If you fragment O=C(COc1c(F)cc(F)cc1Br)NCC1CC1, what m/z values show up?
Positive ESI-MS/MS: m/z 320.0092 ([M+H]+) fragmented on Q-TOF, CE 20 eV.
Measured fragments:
strong (> 30 %)	113.084	320.010	220.941	171.049	265.963	277.963	249.968
medium (5–30 %)	98.061	229.962	241.092	202.951	292.014	84.045
weak (≤ 5 %)	84.081
